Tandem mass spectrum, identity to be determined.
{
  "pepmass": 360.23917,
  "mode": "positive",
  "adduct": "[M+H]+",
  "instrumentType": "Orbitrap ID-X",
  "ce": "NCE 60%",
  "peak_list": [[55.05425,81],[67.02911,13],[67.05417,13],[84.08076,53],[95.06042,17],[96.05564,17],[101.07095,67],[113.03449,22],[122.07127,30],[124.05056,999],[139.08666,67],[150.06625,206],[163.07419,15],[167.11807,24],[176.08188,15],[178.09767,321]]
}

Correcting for [M+H]+, the parent compound comes out at 360.23917 - 1.0073 = 359.2319 Da.
The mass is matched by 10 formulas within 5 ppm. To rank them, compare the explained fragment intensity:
C19H29N5O2 -0.6 ppm, 100%
C14H30ClN9 +1.7 ppm, 91%
C16H30FN5O3 -3.8 ppm, 72%
C10H31FN9O2P -1.0 ppm, 11%
C14H29F4N5O +3.0 ppm, 10%
Note: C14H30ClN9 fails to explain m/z 101.07095, but C19H29N5O2 accounts for it as C4H9N2O+.
Fragment-based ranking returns C19H29N5O2; error = -0.6 ppm, RDBE = 8.
Interpretation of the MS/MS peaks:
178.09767 C9H12N3O+, loss of C10H18N2O
150.06625 C7H8N3O+, loss of C12H22N2O
139.08666 C7H11N2O+, loss of C12H19N3O
124.05056 C5H6N3O+, loss of C14H24N2O
101.07095 C4H9N2O+, loss of C15H21N3O
84.08076 C5H10N+, loss of C14H20N4O2; tetrahydropyridinium (piperidine type)
55.05425 C4H7+, loss of C15H23N5O2
Confirmed: O=C1NCCCN1C1CCN(c2cncc(OC3CCCCC3)n2)CC1 (C19H29N5O2).
